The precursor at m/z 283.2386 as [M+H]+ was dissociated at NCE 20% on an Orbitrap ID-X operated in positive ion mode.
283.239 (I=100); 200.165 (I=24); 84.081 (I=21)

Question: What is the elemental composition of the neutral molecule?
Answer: C16H30N2O2
Question: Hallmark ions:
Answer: 84.081 = tetrahydropyridinium (piperidine type)
Question: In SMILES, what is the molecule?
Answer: CC1(C)CCC(C)(C)N(C(=O)COC2CCNCC2)C1
